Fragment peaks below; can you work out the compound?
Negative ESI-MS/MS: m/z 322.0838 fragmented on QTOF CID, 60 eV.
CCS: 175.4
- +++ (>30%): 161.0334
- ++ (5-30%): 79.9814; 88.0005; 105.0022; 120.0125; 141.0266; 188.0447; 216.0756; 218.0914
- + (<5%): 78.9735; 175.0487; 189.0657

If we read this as [M-H]-, the neutral should be 322.0838 + 1.0073 = 323.0911 Da.
Taking C12H16F3N3O2S from the 63 candidates at 10 ppm (-1.4 ppm error, RDBE 5).
Main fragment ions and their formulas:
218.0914 C9H11F3N3-, loss of C3H4O2S
216.0756 C9H9F3N3-, loss of C3H6O2S
188.0447 C7H5F3N3-, loss of C5H10O2S
175.0487 C7H6F3N2-, loss of C5H9NO2S
161.0334 C6H4F3N2-, loss of C6H11NO2S
141.0266 C6H3F2N2-, loss of C6H12FNO2S
120.0125 C3H6NO2S-, loss of C9H9F3N2
105.0022 C3H5O2S-, loss of C9H10F3N3
79.9814 H2NO2S-, loss of C12H13F3N2
Substructures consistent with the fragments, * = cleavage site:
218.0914 *N1CCC(c2ncc(C(F)(F)F)[nH]2)CC1
216.0756 *N1CCC(c2ncc(C(F)(F)F)[nH]2)CC1
120.0125 *N(*)S(=O)(=O)C1CC1
105.0022 *S(=O)(=O)C1CC1
The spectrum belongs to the C12H16F3N3O2S compound O=S(=O)(C1CC1)N1CCC(c2ncc(C(F)(F)F)[nH]2)CC1.
